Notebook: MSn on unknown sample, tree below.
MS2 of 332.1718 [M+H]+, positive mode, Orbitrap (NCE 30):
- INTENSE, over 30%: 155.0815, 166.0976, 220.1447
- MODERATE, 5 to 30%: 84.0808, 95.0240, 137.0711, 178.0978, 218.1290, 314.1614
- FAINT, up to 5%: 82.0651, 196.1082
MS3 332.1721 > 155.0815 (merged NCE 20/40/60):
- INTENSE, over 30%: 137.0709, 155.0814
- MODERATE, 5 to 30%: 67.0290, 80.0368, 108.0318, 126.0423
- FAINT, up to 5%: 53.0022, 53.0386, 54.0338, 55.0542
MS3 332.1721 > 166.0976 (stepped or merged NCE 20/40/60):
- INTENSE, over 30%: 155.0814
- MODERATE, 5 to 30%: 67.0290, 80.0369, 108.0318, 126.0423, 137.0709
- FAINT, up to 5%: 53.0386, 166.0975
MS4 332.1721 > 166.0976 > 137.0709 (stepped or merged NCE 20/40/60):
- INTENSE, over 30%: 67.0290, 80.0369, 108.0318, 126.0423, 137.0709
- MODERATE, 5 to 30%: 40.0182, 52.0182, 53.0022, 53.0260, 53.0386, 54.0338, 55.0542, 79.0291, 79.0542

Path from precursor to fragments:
C16H22N5O3+ -(C9H11N3O)-> C7H11N2O2+
C16H22N5O3+ -(C8H10N2O2)-> C8H12N3O+ -(CH3N)-> C7H9N2O+
1. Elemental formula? C16H21N5O3
2. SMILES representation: CCCc1cc(C(=O)N2CCC(n3cc(C(=O)O)cn3)CC2)n[nH]1
